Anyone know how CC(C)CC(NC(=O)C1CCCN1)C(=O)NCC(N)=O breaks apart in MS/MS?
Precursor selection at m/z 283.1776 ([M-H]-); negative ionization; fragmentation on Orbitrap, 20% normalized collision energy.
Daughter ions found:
- +++ (above 30% of base peak): 265.1661, 283.1767
- ++ (5-30%): 73.0404, 151.0873, 209.1289
- + (below 5%): 41.9982, 99.0197, 113.0717, 186.1242
